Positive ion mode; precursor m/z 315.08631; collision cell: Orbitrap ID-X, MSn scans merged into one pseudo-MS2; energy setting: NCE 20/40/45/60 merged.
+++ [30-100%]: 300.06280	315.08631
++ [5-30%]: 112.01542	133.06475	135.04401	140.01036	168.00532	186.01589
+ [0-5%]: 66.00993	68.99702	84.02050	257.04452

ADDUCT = [M+H]+
NEUTRAL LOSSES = CH3 (a methyl radical) to 300.06280
FORMULA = C17H14O6
SMILES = COc1ccc(-c2cc(=O)c3c(O)c(OC)c(O)cc3o2)cc1
NAME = Pectolinarigenin
